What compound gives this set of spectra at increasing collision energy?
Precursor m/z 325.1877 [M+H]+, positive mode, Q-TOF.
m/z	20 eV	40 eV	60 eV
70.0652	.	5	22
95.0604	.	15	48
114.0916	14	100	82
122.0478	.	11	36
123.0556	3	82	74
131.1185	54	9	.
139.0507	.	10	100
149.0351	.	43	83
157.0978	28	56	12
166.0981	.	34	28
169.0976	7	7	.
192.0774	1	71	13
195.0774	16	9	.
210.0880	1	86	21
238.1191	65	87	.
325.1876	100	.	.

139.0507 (C6H7N2O2+) becomes the base peak at high energy, while 325.1876 (C15H25N4O4+) holds that role at low energy.
- Molecular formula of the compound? C15H24N4O4
- In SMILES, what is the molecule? CCOC(=O)c1cc(NC(=O)NCCN2CCOCC2)cn1C
